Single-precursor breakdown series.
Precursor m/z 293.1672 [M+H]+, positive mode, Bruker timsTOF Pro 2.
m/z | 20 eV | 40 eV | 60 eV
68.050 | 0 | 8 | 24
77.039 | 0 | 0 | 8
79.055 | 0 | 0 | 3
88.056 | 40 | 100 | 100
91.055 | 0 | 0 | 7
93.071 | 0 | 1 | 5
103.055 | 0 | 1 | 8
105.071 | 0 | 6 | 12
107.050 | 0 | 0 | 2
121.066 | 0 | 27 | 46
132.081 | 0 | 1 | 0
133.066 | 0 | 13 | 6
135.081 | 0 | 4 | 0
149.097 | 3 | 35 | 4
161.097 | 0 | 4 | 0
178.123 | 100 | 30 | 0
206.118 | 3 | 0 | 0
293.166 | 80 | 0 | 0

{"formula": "C16H21FN2O2", "smiles": "c12ccc(OCC)cc1CN(C(=O)C1CC(F)CN1)CC2"}
